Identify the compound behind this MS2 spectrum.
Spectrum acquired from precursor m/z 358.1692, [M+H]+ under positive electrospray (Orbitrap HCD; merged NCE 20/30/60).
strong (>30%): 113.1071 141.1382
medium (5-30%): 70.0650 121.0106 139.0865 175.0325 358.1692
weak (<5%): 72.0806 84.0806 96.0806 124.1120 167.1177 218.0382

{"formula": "C18H23N5OS", "groups": "tertiary amine; urea; benzene ring; pyrrolidine", "smiles": "O=C(NCc1nnc(-c2ccccc2)s1)N1CCC(N2CCCC2)C1"}
